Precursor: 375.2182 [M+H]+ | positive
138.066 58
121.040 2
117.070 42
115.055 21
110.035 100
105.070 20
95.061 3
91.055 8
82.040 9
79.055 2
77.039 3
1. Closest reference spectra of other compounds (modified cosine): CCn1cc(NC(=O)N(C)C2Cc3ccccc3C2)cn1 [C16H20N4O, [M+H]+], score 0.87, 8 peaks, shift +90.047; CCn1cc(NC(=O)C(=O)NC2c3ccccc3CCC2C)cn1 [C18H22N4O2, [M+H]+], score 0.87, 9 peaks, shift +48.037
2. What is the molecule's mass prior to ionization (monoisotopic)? 374.2107
3. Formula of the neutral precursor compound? C23H26N4O
4. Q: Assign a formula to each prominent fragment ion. 138.066 C6H8N3O+; 117.070 C9H9+; 115.055 C9H7+; 110.035 C4H4N3O+; 105.070 C8H9+; 95.061 C5H7N2+; 91.055 C7H7+; 82.040 C3H4N3+
5. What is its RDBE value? 13
6. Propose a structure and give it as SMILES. CCn1cc(NC(=O)N(Cc2ccc(C)cc2)C2CCc3ccccc32)cn1
7. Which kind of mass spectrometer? Bruker timsTOF Pro 2
8. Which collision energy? 60 eV
9. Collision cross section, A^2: 201.1
